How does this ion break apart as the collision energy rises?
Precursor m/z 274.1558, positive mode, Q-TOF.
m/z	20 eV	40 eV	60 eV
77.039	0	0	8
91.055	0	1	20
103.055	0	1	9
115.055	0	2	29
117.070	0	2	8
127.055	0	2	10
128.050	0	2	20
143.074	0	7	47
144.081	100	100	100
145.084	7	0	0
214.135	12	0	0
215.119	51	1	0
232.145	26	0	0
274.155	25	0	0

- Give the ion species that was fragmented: [M+H]+
- Label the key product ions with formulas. 232.145 C13H18N3O+; 215.119 C13H15N2O+; 214.135 C13H16N3+; 144.081 C10H10N+; 143.074 C10H9N+; 128.050 C9H6N+; 127.055 C10H7+; 115.055 C9H7+
- Formula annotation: C15H19N3O2
- Structure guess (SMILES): C(=O)(Cn1cc(C)c2ccccc21)NCCNC(C)=O
